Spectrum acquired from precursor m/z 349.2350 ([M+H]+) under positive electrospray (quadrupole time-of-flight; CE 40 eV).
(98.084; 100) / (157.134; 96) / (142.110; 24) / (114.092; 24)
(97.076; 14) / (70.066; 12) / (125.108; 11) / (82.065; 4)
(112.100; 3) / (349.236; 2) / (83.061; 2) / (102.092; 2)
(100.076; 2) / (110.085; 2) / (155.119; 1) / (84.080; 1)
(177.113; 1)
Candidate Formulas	C17H28N6O2 (+1.0 ppm), C12H29ClN10 (+3.5 ppm), C16H32N2O6 (+4.8 ppm), C15H27F3N6 (+8.0 ppm), C14H32N6O2S (-8.7 ppm); 22 CHNOPSFCl formulas within 10 ppm
Formula	C17H28N6O2
Precursor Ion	C17H29N6O2+
Smiles	COCCN1CCN(CC(=O)N2CCN(c3cnccn3)CC2)CC1
